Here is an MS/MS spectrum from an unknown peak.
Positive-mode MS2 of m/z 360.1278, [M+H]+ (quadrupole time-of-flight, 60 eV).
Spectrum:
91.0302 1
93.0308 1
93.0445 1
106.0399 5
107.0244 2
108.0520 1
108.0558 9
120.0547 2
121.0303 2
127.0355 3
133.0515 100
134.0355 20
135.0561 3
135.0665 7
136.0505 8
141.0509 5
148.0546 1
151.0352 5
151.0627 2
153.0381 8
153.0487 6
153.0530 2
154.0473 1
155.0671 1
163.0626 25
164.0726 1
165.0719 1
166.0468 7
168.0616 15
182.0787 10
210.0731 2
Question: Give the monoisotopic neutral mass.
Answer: 359.1194
Question: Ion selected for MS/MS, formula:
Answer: C17H16F2N5O2+
Question: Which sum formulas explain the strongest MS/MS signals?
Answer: 182.0787 C10H10F2N+, 168.0616 C9H8F2N+, 166.0468 C9H6F2N+, 153.0381 C8H5F2N+, 151.0352 C9H5F2+, 141.0509 C8H7F2+, 135.0665 C6H7N4+
Question: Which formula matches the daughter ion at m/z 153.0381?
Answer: C8H5F2N+
Question: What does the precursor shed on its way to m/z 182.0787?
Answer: C7H6N4O2
Question: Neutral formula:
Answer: C17H15F2N5O2
Question: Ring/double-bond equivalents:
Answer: 12
Question: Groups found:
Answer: amide; benzene ring; pyrazole; pyrimidine; aryl fluoride
Question: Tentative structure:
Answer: c1cc(F)c2c(c1F)CN(C(=O)Cn1cnc3c(cnn3C)c1=O)CC2
